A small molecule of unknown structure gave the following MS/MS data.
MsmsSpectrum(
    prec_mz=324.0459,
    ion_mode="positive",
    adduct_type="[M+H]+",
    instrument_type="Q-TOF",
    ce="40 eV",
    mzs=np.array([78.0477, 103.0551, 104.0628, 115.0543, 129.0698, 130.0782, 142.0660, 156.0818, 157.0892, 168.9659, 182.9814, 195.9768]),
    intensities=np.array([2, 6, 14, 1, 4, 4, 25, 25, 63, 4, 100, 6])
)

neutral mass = 323.0382
fragments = 182.9814 C8H8Br+, 168.9659 C7H6Br+, 104.0628 C8H8+, 103.0551 C8H7+
formula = C12H14BrN5O
rdbe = 8
smiles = Cc1cccc(Cn2cc(CNC(N)=O)nn2)c1Br
